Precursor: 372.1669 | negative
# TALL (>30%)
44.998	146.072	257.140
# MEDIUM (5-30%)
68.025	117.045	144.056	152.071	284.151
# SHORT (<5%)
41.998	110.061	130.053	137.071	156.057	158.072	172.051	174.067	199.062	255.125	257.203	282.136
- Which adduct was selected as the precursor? [M+HCOO]-
- Give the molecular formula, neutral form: C17H21N5O2
- What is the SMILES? CC(=O)N1CCCCC1C(=O)NCc1cccc(-n2cncn2)c1
- Which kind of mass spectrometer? Orbitrap ID-X
- Which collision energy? 60% (normalized)
